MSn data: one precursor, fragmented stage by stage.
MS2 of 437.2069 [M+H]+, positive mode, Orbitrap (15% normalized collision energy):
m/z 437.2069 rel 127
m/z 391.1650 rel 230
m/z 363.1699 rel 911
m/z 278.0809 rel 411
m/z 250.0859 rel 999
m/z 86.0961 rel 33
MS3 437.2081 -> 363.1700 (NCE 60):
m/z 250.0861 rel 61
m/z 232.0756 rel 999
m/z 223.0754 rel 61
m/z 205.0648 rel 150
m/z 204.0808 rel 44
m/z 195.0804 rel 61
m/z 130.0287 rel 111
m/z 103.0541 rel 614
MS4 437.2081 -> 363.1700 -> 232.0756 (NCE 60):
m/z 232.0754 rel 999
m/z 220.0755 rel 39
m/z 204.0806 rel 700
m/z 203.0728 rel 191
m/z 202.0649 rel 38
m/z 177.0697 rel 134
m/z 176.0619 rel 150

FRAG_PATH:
C25H29N2O5+ -(C3H6O2)-> C22H23N2O3+ -(C6H13NO2)-> C16H10NO+
1. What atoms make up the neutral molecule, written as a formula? C25H28N2O5
2. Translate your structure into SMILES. CCOC(=O)C(CC(C)C)NC(=O)C(Cc1ccccc1)N1C(=O)c2ccccc2C1=O
